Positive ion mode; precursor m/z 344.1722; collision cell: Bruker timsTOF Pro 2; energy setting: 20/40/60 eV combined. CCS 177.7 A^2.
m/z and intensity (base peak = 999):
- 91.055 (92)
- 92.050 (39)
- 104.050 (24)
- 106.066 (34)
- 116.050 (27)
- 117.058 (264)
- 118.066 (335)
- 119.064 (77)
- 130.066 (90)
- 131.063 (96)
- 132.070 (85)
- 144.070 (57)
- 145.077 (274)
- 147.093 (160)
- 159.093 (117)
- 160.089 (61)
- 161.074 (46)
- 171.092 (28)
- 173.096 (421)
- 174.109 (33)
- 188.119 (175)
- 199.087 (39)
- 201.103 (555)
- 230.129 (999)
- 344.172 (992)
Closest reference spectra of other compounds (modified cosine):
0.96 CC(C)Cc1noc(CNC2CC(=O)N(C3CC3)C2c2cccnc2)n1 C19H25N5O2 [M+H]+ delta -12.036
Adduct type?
[M+H]+
Candidate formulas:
C17H21N5O3 (+1.4 ppm), C15H26N3O4P (-3.4 ppm), C11H23F2N5O5 (-5.3 ppm), C17H21F4N3 (-6.5 ppm); 43 CHNOPSFCl formulas within 10 ppm
Molecular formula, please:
C17H21N5O3
Give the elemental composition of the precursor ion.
C17H22N5O3+
Write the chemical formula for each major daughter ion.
230.129 C13H16N3O+, 201.103 C12H13N2O+, 145.077 C9H9N2+, 118.066 C8H8N+, 117.058 C8H7N+
Report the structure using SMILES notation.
COCc1noc(CNC2CC(=O)N(C3CC3)C2c2cccnc2)n1
